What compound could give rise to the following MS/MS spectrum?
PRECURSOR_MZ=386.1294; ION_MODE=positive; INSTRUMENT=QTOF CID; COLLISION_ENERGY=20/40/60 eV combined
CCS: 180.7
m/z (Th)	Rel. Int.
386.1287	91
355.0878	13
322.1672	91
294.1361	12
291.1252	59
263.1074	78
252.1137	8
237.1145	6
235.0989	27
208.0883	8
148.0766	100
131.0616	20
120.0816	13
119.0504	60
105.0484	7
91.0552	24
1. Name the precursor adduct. [M+H]+
2. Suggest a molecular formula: C18H19N5O3S
3. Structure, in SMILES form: CCn1c(-c2ccccn2)nnc1S(=O)(=O)Cc1cccc(C(=O)NC)c1
